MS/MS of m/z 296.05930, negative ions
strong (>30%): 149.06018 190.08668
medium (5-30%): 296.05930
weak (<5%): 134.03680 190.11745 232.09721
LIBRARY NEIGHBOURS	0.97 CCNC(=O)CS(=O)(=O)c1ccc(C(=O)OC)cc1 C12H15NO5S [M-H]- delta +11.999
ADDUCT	[M-H]-
NEUTRAL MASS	297.0671
FORMULA	C13H15NO5S
RDBE	7
SMILES	COC(=O)c1ccc(S(=O)(=O)CC(=O)NC2CC2)cc1
INSTRUMENT	Orbitrap ID-X
COLLISION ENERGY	20% (normalized)
